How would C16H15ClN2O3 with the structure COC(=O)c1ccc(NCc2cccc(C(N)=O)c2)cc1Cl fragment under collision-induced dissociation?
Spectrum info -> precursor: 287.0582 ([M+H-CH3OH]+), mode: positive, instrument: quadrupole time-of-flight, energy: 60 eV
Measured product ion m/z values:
68.0498 14
77.0387 86
78.0340 19
79.0543 56
91.0542 23
106.0655 100
116.0498 12
134.0606 32
CCS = 165.4
